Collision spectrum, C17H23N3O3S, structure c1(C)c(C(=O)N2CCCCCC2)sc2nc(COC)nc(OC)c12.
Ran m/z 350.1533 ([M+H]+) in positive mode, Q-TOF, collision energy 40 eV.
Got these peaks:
98.0974 / 4 = C6H12N+; 152.0177 / 5; 163.0334 / 6 = C8H7N2S+; 193.0439 / 100 = C9H9N2OS+; 195.0417 / 6; 220.0307 / 2 = C10H8N2O2S+; 221.0379 / 2 = C10H9N2O2S+; 290.1323 / 6 = C15H20N3OS+; 318.1265 / 3 = C16H20N3O2S+
